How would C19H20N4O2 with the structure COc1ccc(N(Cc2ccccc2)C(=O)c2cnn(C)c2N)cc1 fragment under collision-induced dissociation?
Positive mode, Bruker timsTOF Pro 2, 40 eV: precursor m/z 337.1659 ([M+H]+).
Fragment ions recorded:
**INTENSE (>30%)** 124.051, 123.068, 91.054, 245.104, 231.088, 108.045
**MODERATE (5-30%)** 246.110, 97.064, 215.070, 82.028, 188.082, 200.046, 214.061, 172.064
**FAINT (<5%)** 149.048, 228.077, 148.064, 96.056, 107.025, 229.084
